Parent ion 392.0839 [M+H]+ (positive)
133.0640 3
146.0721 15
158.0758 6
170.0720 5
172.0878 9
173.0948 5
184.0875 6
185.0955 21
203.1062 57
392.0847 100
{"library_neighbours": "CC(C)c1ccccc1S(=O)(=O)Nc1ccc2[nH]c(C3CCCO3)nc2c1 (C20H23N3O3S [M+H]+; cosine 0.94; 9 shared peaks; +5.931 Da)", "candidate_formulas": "C18H18ClN3O3S (+2.3 ppm), C11H20F2N3O6PS (-3.1 ppm), C13H14N9O2PS (+9.6 ppm); 176 CHNOPSFCl formulas within 10 ppm", "formula": "C18H18ClN3O3S", "fragments": "184.0875 C11H10N3+; 172.0878 C10H10N3+; 170.0720 C10H8N3+; 146.0721 C8H8N3+", "smiles": "Cc1cccc(S(=O)(=O)Nc2ccc3[nH]c(C4CCCO4)nc3c2)c1Cl", "name": "2-chloro-3-methyl-N-[2-(oxolan-2-yl)-1H-1,3-benzodiazol-5-yl]benzene-1-sulfonamide", "instrument": "Bruker timsTOF Pro 2", "collision_energy": "stepped 20/40/60 eV", "ccs": "195.6"}
